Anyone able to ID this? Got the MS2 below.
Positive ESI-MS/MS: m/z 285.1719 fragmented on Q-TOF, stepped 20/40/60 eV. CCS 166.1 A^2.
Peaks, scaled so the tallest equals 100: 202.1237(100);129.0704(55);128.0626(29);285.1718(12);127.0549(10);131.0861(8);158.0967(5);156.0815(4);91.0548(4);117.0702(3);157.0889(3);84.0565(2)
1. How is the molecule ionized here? [M+H]+
2. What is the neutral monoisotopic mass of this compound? 284.1637
3. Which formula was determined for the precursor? C16H21N4O+
4. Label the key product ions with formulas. 202.1237 C13H16NO+; 158.0967 C11H12N+; 156.0815 C11H10N+; 131.0861 C10H11+; 129.0704 C10H9+; 128.0626 C10H8+; 127.0549 C10H7+; 91.0548 C7H7+
5. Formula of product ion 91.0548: C7H7+
6. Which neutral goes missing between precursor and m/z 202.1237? C3H5N3
7. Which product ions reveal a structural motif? 91.0548 = benzyl/tropylium
8. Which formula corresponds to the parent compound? C16H20N4O
9. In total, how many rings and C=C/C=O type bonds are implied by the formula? 9
10. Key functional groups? tertiary amine, benzene ring, morpholine
11. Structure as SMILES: Cn1cnnc1CN1CCOC2(CCc3ccccc32)C1
